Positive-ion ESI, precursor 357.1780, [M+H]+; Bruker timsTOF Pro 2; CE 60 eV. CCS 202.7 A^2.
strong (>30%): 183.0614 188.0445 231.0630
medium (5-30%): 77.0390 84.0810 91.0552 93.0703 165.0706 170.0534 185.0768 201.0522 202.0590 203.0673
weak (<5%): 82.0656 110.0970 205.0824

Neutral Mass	356.1700
Fragments	231.0630 C14H9F2O+, 203.0673 C13H9F2+, 202.0590 C13H8F2+, 201.0522 C13H7F2+, 188.0445 C12H6F2+, 93.0703 C7H9+, 84.0810 C5H10N+, 77.0390 C6H5+
Diagnostic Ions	84.0810 = tetrahydropyridinium (piperidine type), 77.0390 = phenyl
Formula	C21H22F2N2O
Rdbe	11
Groups	amide, secondary amine, benzene ring, piperidine, pyrrolidine, aryl fluoride
Smiles	Cc1cc(F)ccc1-c1ccc(C(=O)NC2CC3CCC(C2)N3)cc1F
Name	N-{8-azabicyclo[3.2.1]octan-3-yl}-2,4'-difluoro-2'-methyl-[1,1'-biphenyl]-4-carboxamide
